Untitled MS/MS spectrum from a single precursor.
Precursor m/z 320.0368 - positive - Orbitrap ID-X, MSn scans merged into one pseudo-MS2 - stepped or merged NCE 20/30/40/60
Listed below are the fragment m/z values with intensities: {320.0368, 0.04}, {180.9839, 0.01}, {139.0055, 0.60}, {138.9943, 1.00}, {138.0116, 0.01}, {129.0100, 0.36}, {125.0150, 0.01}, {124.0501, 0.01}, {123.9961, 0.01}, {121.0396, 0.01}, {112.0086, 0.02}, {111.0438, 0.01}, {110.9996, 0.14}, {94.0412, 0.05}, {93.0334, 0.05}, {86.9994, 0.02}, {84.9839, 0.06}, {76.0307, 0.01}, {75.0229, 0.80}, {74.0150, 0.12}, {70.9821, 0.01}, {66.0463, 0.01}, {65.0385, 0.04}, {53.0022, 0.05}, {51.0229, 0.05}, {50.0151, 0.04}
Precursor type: [M+H]+
What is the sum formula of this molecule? C13H10ClN5OS
Any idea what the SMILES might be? Cn1nnc2c(SCC(=O)c3ccc(Cl)cc3)ncnc21
